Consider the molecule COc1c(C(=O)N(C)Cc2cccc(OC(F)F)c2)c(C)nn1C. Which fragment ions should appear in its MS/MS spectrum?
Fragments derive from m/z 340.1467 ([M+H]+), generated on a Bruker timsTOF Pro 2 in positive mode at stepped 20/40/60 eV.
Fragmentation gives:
Big peaks [> 30 %]:
340.1477 [C16H20F2N3O3+] 157.0469 [C8H7F2O+] 153.0666
Mid-size peaks [5–30 %]:
320.1408 [C16H19FN3O3+] 240.1131 [C14H14N3O+] 138.0431 109.0453 [C7H6F+] 107.0496 [C7H7O+] 83.0294
Small peaks [≤ 5 %]:
212.1189 186.0731 [C9H10F2NO+] 162.0920 137.0362 125.0715 [C6H9N2O+] 121.0653 [C8H9O+] 93.0448 [C5H5N2+] 77.0389 [C6H5+]
